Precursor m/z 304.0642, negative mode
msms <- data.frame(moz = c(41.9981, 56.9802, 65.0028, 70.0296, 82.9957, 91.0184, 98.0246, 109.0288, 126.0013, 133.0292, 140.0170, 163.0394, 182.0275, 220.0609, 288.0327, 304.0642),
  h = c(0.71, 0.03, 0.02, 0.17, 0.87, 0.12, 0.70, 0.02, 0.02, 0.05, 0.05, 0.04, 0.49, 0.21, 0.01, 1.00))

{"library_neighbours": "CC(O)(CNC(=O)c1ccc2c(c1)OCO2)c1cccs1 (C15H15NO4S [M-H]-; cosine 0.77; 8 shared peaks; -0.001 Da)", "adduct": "[M-H]-", "candidate_formulas": "C18H12ClN3 (-1.6 ppm), C9H18Cl2FN3O3 (+1.8 ppm), C15H15NO4S (-2.3 ppm), C8H18ClFN3O4P (+2.4 ppm); 26 CHNOPSFCl formulas within 5 ppm", "formula": "C15H15NO4S", "precursor_ion": "C15H14NO4S-", "fragments": "220.0609 C11H10NO4-; 182.0275 C8H8NO2S-; 140.0170 C6H6NOS-; 98.0246 C4H4NO2-; 91.0184 C6H3O-; 82.9957 C4H3S-; 70.0296 C3H4NO-; 41.9981 CNO-", "diagnostic_ions": "41.9981 = cyanate", "groups": "amide; alcohol; benzene ring; thiophene", "smiles": "c12cc(C(C)(O)CNC(=O)c3cccs3)ccc1OCO2", "instrument": "Orbitrap ID-X, MSn scans merged into one pseudo-MS2", "collision_energy": "NCE 20/30/40/60 merged"}
